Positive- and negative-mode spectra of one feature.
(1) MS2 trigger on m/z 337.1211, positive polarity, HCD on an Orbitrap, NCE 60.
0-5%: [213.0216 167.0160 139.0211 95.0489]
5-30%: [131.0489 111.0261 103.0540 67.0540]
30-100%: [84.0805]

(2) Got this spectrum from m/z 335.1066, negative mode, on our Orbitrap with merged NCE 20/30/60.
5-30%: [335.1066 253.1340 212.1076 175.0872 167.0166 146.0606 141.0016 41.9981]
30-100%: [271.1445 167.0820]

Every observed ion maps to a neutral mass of 336.1138 from 337.1211 as [M+H]+; 336.1139 from 335.1066 as [M-H]-.
Based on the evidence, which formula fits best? C16H20N2O4S
Which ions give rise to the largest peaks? from the [M-H]- precursor, 271.1445 C16H19N2O2-, 167.0820 C8H11N2O2-, 167.0166 C8H7O2S-, 141.0016 C6H5O2S-, 41.9981 CNO-
Candidate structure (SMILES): CNC(=O)C1(NC(=O)C2Cc3ccccc3S2(=O)=O)CCCC1
